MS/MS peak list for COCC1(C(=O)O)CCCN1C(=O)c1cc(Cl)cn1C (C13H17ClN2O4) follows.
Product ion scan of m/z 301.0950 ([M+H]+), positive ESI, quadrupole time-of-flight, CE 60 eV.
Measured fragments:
**w [≤ 5 %]** 72.985	111.996 [C5H3ClN+]
**m [5–30 %]** 78.034 [C5H4N+]	79.042 [C5H5N+]	82.065 [C5H8N+]	114.092 [C6H12NO+]
**s [> 30 %]** 87.000	114.011 [C5H5ClN+]	142.006 [C6H5ClNO+]
CCS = 164.2
